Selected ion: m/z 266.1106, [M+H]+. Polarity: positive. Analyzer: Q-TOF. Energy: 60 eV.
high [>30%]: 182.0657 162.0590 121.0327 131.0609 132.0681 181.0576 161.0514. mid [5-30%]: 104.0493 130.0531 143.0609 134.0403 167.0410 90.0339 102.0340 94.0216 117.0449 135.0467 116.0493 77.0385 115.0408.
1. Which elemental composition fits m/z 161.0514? C9H6FN2+
2. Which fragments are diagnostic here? 77.0385 = phenyl
3. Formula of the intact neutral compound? C13H13F2N3O
4. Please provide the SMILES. Cn1c(C(F)F)nc2cc(C(=O)NC3CC3)ccc21
